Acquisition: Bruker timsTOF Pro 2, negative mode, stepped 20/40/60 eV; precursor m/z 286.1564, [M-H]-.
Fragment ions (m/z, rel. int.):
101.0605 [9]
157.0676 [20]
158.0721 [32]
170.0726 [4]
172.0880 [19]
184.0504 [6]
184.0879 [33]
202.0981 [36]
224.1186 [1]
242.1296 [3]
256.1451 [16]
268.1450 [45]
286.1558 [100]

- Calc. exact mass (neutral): 287.1634
- Which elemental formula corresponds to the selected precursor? C16H20N3O2-
- Can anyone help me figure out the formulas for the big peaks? 268.1450 C16H18N3O-, 202.0981 C11H12N3O-, 184.0879 C11H10N3-
- Peak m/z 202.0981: C11H12N3O-
- Mass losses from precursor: H2O (water) to 268.1450
- Provide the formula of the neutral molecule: C16H21N3O2
- Hydrogen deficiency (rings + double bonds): 8
- List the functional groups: amide, alcohol, benzene ring, pyrazole
- Annotation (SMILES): CC(C)CC(=O)Nc1cc(-c2ccccc2)nn1CCO
